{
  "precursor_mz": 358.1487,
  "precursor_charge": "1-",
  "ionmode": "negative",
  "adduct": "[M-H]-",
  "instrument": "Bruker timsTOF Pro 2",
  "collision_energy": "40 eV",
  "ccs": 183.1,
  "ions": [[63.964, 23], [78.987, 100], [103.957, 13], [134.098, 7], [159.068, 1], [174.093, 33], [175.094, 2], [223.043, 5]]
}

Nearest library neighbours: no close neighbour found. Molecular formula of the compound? C20H25NO3S. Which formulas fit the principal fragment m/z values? 174.093 C11H12NO-, 134.098 C9H12N-, 103.957 C2O3S-, 78.987 CH3O2S-, 63.964 O2S-. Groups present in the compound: amide; sulfone; benzene ring. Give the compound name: 2-[(2,5-dimethylphenyl)methanesulfonyl]-N-[3-(propan-2-yl)phenyl]acetamide. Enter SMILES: Cc1ccc(C)c(CS(=O)(=O)CC(=O)Nc2cccc(C(C)C)c2)c1.
